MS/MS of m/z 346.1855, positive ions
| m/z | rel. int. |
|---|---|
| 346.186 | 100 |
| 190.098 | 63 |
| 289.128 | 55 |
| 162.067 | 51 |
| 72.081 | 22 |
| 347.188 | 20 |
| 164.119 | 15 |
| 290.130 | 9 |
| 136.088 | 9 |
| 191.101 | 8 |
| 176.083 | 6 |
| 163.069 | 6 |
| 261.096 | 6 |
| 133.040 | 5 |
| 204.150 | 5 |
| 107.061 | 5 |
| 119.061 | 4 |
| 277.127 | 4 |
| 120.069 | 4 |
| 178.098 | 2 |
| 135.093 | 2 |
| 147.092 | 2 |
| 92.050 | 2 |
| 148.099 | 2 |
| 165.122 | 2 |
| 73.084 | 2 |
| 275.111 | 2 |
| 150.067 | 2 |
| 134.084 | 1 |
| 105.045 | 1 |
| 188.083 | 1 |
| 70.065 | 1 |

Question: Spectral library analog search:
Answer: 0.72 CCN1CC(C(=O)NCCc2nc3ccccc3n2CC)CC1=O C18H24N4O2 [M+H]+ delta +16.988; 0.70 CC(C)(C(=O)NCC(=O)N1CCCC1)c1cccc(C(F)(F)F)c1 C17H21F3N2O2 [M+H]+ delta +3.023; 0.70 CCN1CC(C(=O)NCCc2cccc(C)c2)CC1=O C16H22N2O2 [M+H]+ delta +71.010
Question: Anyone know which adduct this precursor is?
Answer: [M+H]+
Question: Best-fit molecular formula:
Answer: C15H22F3N5O
Question: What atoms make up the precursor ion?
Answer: C15H23F3N5O+
Question: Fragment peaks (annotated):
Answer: 289.128 C12H16F3N4O+, 190.098 C10H12N3O+, 176.083 C9H10N3O+, 162.067 C8H8N3O+, 72.081 C4H10N+
Question: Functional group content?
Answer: tertiary amine, urea, pyridine, trifluoromethyl
Question: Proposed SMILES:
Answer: CN1CCCN(c2ccc(CNC(=O)NCC(F)(F)F)cn2)CC1
Question: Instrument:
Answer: Bruker timsTOF Pro 2
Question: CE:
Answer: 20/40/60 eV combined
Question: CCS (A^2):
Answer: 175.7
